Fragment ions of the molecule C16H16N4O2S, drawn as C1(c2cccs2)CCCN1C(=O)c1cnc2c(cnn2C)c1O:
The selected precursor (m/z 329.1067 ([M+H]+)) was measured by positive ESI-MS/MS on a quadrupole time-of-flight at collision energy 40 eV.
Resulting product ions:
INTENSE, >30%: [137.043 / 176.046]
MODERATE, 5-30%: [97.011 / 103.055]
FAINT, <5%: [91.055 / 111.027 / 135.027 / 148.052]
